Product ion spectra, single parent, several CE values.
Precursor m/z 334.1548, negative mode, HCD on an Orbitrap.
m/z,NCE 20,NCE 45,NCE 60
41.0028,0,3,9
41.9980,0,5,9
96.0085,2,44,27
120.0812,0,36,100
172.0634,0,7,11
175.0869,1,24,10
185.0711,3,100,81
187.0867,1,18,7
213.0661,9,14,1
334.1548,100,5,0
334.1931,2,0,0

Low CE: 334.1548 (C20H20N3O2-) most intense. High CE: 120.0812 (C8H10N-) most intense.
{"adduct": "[M-H]-", "fragments": "213.0661 C12H9N2O2-, 187.0867 C11H11N2O-, 185.0711 C11H9N2O-, 175.0869 C10H11N2O-, 172.0634 C10H8N2O-, 120.0812 C8H10N-", "formula": "C20H21N3O2", "smiles": "Cc1ccc(-c2cc(=O)n(CC(=O)Nc3ccc(C)c(C)c3)[nH]2)cc1", "name": "N-(3,4-DIMETHYLPHENYL)-2-[3-(4-METHYLPHENYL)-5-OXO-2,5-DIHYDRO-1H-PYRAZOL-1-YL]ACETAMIDE"}
